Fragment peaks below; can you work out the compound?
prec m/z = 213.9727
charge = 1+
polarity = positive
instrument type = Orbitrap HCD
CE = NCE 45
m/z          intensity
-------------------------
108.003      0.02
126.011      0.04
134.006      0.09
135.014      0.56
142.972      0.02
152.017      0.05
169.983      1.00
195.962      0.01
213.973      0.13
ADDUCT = [M+H]+
FORMULA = C8H4ClNO2S
SMILES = O=C(O)c1sc2ncccc2c1Cl
